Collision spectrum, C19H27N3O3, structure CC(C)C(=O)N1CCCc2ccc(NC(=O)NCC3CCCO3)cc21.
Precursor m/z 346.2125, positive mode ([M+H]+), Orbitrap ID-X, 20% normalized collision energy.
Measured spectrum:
102.0908 100 C5H12NO+
346.2120 23 C19H28N3O3+
219.1488 19 C13H19N2O+
245.1283 8 C14H17N2O2+
85.0643 5 C5H9O+
